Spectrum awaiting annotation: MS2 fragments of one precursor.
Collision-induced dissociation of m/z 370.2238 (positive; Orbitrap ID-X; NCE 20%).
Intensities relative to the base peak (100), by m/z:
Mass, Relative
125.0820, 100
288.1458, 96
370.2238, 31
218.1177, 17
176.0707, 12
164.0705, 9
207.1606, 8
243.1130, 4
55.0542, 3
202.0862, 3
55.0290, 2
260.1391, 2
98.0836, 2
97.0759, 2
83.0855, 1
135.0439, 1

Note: [M+H]+ assumed; M = 370.2238 - 1.0073 = 369.2165 Da.
17 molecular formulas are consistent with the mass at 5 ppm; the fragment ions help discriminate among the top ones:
C20H27N5O2 +0.1 ppm, 100%
C11H29FN9O2P -0.2 ppm, 93%
C15H30F3N5S -2.4 ppm, 92%
C15H28ClN9 +2.4 ppm, 95%
C17H28FN5O3 -3.0 ppm, 60%
Of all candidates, C20H27N5O2 explains the product ions best (+0.1 ppm, RDBE 10).
Main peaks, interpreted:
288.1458 C14H18N5O2+, loss of C6H10
218.1177 C13H16NO2+, loss of C7H12N4
207.1606 C11H19N4+, loss of C9H9NO2
176.0707 C10H10NO2+, loss of C10H18N4
164.0705 C9H10NO2+, loss of C11H18N4
125.0820 C5H9N4+, loss of C15H19NO2
Which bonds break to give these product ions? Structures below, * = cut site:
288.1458 *n1nnnc1CCCCOc1ccc2c(c1)CCC(=O)N2
218.1177 *CCCCOc1ccc2c(c1)CCC(=O)N2
207.1606 *CCCCc1nnnn1C1CCCCC1
176.0707 *COc1ccc2c(c1)CCC(=O)N2
Which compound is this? cilostazol, C20H27N5O2, SMILES C1(n2nnnc2CCCCOc2ccc3c(c2)CCC(=O)N3)CCCCC1.
